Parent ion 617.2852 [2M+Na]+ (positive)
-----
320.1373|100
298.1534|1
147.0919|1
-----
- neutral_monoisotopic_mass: 297.1477
- Empirical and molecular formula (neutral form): C17H19N3O2
- Main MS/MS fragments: 320.1373 C17H19N3NaO2+
- Structure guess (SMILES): Cc1ccnc(C(NC(=O)Cc2ccc(O)cc2)C2CC2)n1
- Instrument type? Bruker timsTOF Pro 2
- Collision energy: 20/40/60 eV combined
- CCS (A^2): 248.9
